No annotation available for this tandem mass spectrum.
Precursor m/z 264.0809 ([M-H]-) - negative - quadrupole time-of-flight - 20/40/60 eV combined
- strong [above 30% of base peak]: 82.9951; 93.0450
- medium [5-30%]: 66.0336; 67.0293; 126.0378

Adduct [M-H]- -> M = 264.0809 + 1.0073 = 265.0882 Da
Elemental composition C12H15N3O2S (-1.2 ppm, RDBE 7), picked from 24 formulas within 10 ppm.
Reading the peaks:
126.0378 C6H8NS-, loss of C6H6N2O2
93.0450 C5H5N2-, loss of C7H9NO2S
82.9951 C4H3S-, loss of C8H11N3O2
67.0293 C3H3N2-, loss of C9H11NO2S
66.0336 C4H4N-, loss of C8H10N2O2S
Substructures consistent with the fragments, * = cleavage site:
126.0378 *c1sccc1CN(*)C
93.0450 *CCn1cccn1
82.9951 *c1ccsc1*
67.0293 *n1cccn1
It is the C12H15N3O2S compound drawn as CN(CCn1cccn1)Cc1ccsc1C(=O)O.
